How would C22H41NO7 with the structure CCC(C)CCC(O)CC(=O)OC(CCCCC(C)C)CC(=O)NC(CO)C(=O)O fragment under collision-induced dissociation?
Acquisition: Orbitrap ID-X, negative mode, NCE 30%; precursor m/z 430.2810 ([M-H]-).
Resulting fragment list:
256.1542 100 C13H22NO4-
270.1698 70 C14H24NO4-
226.1439 46 C12H20NO3-
240.1595 35 C13H22NO3-
173.1179 31 C9H17O3-
159.1024 21 C8H15O3-
59.0135 12 C2H3O2-
104.0350 12 C3H6NO3-
